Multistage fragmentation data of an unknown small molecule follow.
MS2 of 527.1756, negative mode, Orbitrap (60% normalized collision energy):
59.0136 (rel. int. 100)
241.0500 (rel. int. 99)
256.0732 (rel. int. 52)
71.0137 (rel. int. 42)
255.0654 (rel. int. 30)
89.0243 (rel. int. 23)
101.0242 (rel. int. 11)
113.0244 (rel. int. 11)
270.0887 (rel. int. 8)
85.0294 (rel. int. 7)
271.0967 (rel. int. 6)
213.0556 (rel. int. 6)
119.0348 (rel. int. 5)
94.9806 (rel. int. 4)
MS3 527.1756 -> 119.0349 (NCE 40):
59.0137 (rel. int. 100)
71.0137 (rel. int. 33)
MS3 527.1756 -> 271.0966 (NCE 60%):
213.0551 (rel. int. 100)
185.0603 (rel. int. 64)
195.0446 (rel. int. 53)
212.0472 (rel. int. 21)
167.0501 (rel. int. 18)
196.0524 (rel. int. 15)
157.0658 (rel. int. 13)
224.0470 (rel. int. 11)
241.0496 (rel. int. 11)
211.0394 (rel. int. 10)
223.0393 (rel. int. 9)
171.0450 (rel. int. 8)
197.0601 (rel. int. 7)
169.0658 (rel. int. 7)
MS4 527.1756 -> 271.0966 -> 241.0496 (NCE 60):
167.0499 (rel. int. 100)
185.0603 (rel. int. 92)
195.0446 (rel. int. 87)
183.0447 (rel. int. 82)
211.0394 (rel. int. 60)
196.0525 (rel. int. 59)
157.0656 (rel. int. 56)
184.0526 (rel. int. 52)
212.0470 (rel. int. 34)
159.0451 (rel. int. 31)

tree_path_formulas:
C24H31O13- -(C20H24O9)-> C4H7O4-
C24H31O13- -(C8H16O9)-> C16H15O4- -(C2H6)-> C14H9O4-
Question: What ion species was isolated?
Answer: [M+HCOO]-
Question: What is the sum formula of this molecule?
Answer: C23H30O11
Question: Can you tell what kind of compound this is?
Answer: Stilbene glycosides
Question: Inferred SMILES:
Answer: C(CO)(c1ccc(O)c(OC)c1)C(OC1OC(CO)C(O)C(O)C1O)c1ccc(O)c(OC)c1
